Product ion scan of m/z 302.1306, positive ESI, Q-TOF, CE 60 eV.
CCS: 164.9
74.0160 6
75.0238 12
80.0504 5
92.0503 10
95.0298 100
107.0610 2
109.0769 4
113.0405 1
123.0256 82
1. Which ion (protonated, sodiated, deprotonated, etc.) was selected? [M+H]+
2. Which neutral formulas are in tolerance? C16H16FN3O2 (+2.2 ppm), C10H18F3N3O4 (-5.4 ppm), C8H21ClFN7S (-6.1 ppm), C10H21ClFN3O4 (+9.5 ppm); 32 CHNOPSFCl formulas within 10 ppm
3. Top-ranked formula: C16H16FN3O2
4. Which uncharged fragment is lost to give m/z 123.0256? C9H13N3O
5. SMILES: O=C(CCNC(=O)c1ccc(F)cc1)NCc1cccnc1
